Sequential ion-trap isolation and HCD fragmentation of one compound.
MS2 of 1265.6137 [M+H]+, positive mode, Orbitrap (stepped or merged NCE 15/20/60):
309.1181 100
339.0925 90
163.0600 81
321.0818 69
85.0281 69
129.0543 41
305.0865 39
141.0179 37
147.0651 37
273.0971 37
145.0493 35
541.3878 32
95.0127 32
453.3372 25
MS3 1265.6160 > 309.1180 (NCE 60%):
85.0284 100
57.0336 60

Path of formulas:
C60H97O28+ -(C48H76O19)-> C12H21O9+
Formula: C60H96O28
Class: Lipids and lipid-like molecules > Prenol lipids > Terpene glycosides
Smiles: CC(=O)OC1C(OC(=O)C(C)C)C2(CO)C(CC1(C)C)C1=CCC3C4(C)CCC(OC5OC(C)C(OC6OC(C(=O)O)C(O)C(OC7OC(CO)C(O)C(O)C7OC7OC(CO)C(O)C(O)C7O)C6O)C(O)C5O)C(C)(C)C4CCC3(C)C1(C)C(O)C2O
